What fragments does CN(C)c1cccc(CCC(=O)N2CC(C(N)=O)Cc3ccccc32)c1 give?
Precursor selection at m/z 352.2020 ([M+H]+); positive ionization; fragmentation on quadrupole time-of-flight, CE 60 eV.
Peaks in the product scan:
[148.112, 26],
[134.097, 100],
[133.089, 31],
[132.081, 29],
[119.073, 14],
[118.065, 21],
[93.070, 11],
[91.054, 21]
